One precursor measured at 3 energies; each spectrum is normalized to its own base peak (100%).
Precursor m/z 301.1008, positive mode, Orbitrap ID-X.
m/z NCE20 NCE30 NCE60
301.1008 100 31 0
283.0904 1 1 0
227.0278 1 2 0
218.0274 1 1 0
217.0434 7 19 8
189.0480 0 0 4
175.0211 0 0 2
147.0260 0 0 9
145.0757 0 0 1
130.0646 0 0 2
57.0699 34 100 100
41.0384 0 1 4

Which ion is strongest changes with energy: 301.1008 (C16H17N2O2S+) at the low end, 57.0699 (C4H9+) at the high end.
1. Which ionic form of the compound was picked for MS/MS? [M+H]+
2. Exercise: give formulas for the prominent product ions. 217.0434 C11H9N2OS+, 57.0699 C4H9+
3. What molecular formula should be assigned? C16H16N2O2S
4. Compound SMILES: CC(C)(C)C(=O)Nc1nc(-c2cc3ccccc3o2)cs1
